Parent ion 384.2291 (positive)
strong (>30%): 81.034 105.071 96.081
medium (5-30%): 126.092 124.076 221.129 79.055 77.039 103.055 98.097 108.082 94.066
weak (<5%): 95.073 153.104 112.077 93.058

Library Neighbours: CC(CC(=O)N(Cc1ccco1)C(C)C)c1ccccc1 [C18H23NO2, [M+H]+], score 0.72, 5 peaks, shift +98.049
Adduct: [M+H]+
Neutral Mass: 383.2209
Formula: C22H29N3O3
Groups: amide; tertiary amine; benzene ring; piperidine; furan
Smiles: CC(c1ccccc1)N(C)C(=O)CN1CCC(C(=O)NCc2ccco2)CC1
Instrument: Bruker timsTOF Pro 2
Collision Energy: 60 eV
Ccs: 202.2
